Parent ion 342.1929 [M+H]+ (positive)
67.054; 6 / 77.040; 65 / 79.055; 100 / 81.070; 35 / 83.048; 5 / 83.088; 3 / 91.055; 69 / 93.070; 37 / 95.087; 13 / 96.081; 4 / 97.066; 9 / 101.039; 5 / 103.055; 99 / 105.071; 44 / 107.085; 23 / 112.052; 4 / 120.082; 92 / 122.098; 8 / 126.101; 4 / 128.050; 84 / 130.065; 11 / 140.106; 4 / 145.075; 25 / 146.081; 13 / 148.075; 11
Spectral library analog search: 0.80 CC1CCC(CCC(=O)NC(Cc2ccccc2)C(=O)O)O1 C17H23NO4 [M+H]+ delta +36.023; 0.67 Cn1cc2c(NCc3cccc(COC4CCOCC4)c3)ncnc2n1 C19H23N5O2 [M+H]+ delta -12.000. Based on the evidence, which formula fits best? C18H23N5O2. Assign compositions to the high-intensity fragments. 120.082 C8H10N+; 103.055 C8H7+; 79.055 C6H7+. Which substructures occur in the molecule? amide; benzene ring. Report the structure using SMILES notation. C1CCC2OCCC2C1NC(=O)C(Cc1ccccc1)n1cnnn1. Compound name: N-(octahydro-1-benzofuran-4-yl)-3-phenyl-2-(1H-1,2,3,4-tetrazol-1-yl)propanamide. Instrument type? Bruker timsTOF Pro 2. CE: 60 eV. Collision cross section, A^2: 184.4.
